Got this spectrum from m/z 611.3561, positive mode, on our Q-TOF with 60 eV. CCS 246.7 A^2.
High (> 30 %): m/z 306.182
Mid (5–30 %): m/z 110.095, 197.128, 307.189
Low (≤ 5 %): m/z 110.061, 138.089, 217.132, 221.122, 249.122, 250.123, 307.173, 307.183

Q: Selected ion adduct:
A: [2M+H]+
Q: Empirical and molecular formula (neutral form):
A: C16H23N3O3
Q: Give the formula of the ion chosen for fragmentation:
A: C32H47N6O6+
Q: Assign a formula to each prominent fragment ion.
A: 306.182 C16H24N3O3+, 217.132 C13H17N2O+, 197.128 C10H17N2O2+, 110.095 C7H12N+
Q: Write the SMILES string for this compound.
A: O1CCN(C(=O)c2cccc(=O)n2C)C2CN(CC)CCC12
